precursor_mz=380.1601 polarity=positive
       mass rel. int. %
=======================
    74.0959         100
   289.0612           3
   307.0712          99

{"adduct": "[M+H]+", "neutral_mass": "379.1532", "candidate_formulas": "C19H23F2N3OS (-0.4 ppm), C18H25ClF3NO2 (+0.6 ppm), C21H21N3O4 (-1.0 ppm), C16H21F4N3O3 (+2.4 ppm), C17H28F2NO2PS (-4.8 ppm); 43 CHNOPSFCl formulas within 5 ppm", "formula": "C21H21N3O4", "precursor_ion": "C21H22N3O4+", "smiles": "CCN(CC)C(=O)c1ccccc1NC(=O)CN1C(=O)c2ccccc2C1=O", "instrument": "Orbitrap ID-X", "collision_energy": "NCE 15"}
